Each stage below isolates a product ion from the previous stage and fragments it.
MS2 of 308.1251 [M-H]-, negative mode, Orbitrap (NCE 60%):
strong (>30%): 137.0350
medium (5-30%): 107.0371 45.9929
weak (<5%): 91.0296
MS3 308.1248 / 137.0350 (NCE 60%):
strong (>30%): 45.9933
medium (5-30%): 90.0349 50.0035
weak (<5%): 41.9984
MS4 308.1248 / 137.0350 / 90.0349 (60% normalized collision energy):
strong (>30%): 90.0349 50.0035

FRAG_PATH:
C14H18N3O5-, minus C8H13NO3 gives C6H5N2O2-, minus HNO2 gives C6H4N-
Formula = C14H19N3O5
Smiles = O=C(CCN1CC(O)CC1CO)Nc1ccccc1[N+](=O)[O-]
